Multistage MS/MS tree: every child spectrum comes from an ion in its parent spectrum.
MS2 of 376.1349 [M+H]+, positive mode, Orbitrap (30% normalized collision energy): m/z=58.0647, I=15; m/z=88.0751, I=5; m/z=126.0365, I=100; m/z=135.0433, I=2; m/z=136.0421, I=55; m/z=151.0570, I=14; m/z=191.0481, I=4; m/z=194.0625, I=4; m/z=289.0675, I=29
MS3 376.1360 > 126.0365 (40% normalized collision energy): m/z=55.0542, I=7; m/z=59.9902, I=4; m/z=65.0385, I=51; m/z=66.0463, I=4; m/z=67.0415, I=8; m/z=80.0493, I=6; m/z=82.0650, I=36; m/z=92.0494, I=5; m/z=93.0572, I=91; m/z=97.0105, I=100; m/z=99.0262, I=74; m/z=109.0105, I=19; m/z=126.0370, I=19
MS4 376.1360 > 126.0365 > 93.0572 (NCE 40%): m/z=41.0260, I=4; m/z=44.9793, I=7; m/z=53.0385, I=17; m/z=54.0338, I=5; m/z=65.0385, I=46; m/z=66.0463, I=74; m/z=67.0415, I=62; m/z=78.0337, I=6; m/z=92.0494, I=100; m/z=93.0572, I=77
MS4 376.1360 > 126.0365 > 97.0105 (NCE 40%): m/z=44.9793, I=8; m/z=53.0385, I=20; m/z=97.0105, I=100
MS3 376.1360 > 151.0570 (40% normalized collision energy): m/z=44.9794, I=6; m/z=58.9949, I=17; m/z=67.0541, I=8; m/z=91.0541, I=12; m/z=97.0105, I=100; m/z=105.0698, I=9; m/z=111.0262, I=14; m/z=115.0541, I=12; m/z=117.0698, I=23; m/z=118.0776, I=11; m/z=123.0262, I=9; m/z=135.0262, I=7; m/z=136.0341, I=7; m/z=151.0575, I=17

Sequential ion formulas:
C15H26N3O4S2+ -(C9H18N2O4S)-> C6H8NS+ -(HS)-> C6H7N+
C15H26N3O4S2+ -(C9H18N2O4S)-> C6H8NS+ -(CH3N)-> C5H5S+
C15H26N3O4S2+ -(C6H15N3O4S)-> C9H11S+
Based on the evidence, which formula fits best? C15H25N3O4S2. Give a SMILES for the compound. CC(C)(NS(C)(=O)=O)C(=O)NCC(c1cccs1)N1CCOCC1.
